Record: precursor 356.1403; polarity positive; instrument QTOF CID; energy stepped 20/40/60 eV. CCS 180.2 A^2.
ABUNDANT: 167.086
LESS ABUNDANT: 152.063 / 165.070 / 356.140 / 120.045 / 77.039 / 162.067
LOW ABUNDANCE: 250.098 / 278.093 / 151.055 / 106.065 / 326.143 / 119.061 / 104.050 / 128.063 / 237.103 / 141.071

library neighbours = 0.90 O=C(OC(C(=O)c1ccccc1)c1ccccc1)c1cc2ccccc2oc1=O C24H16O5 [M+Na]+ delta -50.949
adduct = [M+H]+
formula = C22H17N3O2
precursor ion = C22H18N3O2+
diagnostic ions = 77.039 = phenyl
smiles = O=C(Nc1nonc1-c1ccccc1)C(c1ccccc1)c1ccccc1
